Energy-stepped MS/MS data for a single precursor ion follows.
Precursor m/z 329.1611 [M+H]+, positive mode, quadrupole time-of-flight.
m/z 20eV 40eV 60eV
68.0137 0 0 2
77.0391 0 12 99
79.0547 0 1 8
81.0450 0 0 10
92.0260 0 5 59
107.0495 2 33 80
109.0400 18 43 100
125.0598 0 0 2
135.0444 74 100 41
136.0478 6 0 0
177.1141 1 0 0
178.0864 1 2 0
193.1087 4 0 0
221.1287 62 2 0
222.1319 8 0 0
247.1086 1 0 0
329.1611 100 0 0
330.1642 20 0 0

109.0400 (C5H5N2O+) becomes the base peak at high energy, while 329.1611 (C17H21N4O3+) holds that role at low energy.
FRAGMENTS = 221.1287 C12H17N2O2+, 135.0444 C8H7O2+, 109.0400 C5H5N2O+, 107.0495 C7H7O+, 92.0260 C4H2N3+, 77.0391 C6H5+
FORMULA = C17H20N4O3
NAME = 1-(3-methoxybenzoyl)-4-(5-methyl-1H-imidazole-4-carbonyl)piperazine
SMILES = C1CN(C(=O)c2cccc(OC)c2)CCN1C(=O)c1nc[nH]c1C
